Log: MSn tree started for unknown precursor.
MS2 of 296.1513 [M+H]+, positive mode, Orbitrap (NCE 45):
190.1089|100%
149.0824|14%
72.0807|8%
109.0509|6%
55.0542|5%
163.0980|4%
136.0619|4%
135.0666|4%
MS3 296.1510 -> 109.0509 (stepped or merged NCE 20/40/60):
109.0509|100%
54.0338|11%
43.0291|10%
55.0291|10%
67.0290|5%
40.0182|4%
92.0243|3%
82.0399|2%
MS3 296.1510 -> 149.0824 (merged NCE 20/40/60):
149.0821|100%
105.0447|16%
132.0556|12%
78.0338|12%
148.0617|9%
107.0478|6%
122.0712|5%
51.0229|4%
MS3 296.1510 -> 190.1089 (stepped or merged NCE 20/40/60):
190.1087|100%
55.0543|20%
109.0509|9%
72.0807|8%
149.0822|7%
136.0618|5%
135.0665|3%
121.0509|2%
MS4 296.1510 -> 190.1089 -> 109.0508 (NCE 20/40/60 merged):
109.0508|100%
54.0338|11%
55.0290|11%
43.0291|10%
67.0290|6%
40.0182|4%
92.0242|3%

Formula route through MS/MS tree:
C16H18N5O+ -(C7H6O)-> C9H12N5+
Composition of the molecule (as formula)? C16H17N5O. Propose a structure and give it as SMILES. CC1(C)CN(c2ncnc3[nH]ncc23)Cc2ccccc2O1.
